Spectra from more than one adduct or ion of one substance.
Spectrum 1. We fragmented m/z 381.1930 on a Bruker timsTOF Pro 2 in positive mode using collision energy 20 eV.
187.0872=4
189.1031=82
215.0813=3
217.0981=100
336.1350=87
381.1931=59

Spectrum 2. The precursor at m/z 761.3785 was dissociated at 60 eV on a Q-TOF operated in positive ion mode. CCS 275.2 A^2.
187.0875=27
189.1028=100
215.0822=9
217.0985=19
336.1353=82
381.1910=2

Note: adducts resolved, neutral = 380.1857 from 381.1930 as [M+H]+, 380.1856 from 761.3785 as [2M+H]+.
Q: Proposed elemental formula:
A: C21H24N4O3
Q: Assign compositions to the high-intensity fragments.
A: from the [2M+H]+ precursor, 336.1353 C19H18N3O3+, 217.0985 C12H13N2O2+, 215.0822 C12H11N2O2+, 189.1028 C11H13N2O+, 187.0875 C11H11N2O+
Q: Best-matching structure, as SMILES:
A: CCCn1c(=O)n(CC(=O)Nc2cccc(C(=O)N(C)C)c2)c2ccccc21
